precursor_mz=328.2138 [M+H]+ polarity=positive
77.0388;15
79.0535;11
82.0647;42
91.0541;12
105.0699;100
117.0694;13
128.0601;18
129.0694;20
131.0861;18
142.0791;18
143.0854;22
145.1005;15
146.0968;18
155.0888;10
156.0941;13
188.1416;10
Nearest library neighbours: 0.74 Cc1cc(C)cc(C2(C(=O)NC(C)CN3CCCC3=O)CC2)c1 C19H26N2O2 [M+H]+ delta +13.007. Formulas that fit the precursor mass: C18H25N5O (+1.9 ppm), C18H33NS2 (+3.3 ppm), C17H30ClN3O (-3.7 ppm), C10H29N7O3S (+3.9 ppm), C11H30N5O4P (+9.1 ppm); 17 CHNOPSFCl formulas within 10 ppm. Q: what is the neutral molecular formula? C18H25N5O. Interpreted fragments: 146.0968 C10H12N+, 145.1005 C11H13+, 143.0854 C11H11+, 142.0791 C11H10+, 131.0861 C10H11+, 129.0694 C10H9+, 105.0699 C8H9+, 82.0647 C5H8N+. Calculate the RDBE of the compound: 9. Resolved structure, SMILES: Cc1cccc(CC2(O)CCN(Cc3nnnn3C3CC3)CC2)c1. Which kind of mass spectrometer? Bruker timsTOF Pro 2. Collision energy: 60 eV. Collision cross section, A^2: 188.2.
